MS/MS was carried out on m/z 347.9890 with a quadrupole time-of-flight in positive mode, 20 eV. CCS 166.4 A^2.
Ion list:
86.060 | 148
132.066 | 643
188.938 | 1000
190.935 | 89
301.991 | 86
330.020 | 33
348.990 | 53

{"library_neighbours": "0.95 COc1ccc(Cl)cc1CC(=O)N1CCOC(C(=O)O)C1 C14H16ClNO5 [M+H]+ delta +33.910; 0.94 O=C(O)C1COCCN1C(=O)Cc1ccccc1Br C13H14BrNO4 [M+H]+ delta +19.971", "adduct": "[M+H]+", "formula": "C12H14BrNO4S", "fragments": "188.938 C6H6BrS+, 132.066 C5H10NO3+, 86.060 C4H8NO+", "smiles": "CC(C(=O)N1CCOCC1C(=O)O)c1ccc(Br)s1"}
